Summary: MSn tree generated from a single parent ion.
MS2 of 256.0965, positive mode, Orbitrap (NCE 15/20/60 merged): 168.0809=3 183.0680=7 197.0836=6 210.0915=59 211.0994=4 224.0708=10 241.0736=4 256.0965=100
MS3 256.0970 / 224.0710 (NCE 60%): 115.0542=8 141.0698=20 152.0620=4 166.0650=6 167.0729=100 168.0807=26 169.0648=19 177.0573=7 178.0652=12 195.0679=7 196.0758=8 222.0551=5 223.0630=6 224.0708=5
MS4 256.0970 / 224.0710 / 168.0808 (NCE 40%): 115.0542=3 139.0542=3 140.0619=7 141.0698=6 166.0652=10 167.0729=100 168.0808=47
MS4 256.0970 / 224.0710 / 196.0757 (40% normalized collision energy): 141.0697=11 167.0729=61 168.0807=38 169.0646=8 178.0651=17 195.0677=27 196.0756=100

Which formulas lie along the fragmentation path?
C15H14NO3+, minus CH4O gives C14H10NO2+, minus C2O2 gives C12H10N+
C15H14NO3+, minus CH4O gives C14H10NO2+, minus CO gives C13H10NO+
{"adduct": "[M+H]+", "formula": "C15H13NO3", "smiles": "CC(C(=O)O)c1ccc2c(c1)Cc1cccnc1O2", "name": "pranoprofen"}
